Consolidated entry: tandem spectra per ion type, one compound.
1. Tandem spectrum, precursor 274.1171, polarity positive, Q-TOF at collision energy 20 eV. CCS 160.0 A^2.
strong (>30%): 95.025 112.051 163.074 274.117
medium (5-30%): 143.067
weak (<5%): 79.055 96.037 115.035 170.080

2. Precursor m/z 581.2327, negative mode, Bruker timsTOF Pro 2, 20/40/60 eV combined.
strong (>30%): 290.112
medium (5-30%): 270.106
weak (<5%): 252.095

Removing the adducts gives 291.1204 from 274.1171 as [M+H-H2O]+, 291.1200 from 581.2327 as [2M-H]-.
- Provide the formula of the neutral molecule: C12H16F3N3O2
- Assign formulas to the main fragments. from the [M+H-H2O]+ precursor, 163.074 C8H10F3+, 143.067 C8H9F2+, 112.051 C4H6N3O+, 95.025 C4H3N2O+
- SMILES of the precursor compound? O=C(NCC1(O)CCCC(C(F)(F)F)C1)c1cc[nH]n1
